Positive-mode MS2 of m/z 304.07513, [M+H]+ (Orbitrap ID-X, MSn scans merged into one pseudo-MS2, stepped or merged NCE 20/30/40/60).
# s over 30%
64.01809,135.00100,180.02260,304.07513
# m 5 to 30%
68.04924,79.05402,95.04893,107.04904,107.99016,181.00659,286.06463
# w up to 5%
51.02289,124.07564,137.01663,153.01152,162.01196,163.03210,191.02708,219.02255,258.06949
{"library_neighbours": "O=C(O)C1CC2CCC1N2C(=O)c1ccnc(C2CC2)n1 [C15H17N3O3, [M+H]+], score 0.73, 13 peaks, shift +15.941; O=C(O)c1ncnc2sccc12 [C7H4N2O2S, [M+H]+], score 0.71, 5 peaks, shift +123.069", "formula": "C14H13N3O3S", "groups": "carboxylic acid; amide; pyrrolidine; thiophene; pyrimidine", "smiles": "O=C(O)C1CC2CCC1N2C(=O)c1ncnc2ccsc12"}
